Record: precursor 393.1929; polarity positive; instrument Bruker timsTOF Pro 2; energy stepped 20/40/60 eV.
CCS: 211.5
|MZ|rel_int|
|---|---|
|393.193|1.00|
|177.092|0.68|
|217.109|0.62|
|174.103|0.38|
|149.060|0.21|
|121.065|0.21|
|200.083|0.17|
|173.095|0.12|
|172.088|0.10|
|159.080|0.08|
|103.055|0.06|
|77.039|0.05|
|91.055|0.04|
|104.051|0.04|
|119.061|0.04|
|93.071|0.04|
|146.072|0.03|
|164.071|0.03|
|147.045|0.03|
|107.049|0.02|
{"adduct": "[M+H]+", "formula": "C22H24N4O3", "diagnostic_ions": "91.055 = benzyl/tropylium, 77.039 = phenyl", "groups": "amide, benzene ring", "smiles": "CCOc1ccc2c(c1)C(NC(=O)c1ccc(-c3n[nH]c(CC)n3)cc1)CCO2", "name": "N-(6-ethoxy-3,4-dihydro-2H-1-benzopyran-4-yl)-4-(5-ethyl-1H-1,2,4-triazol-3-yl)benzamide"}
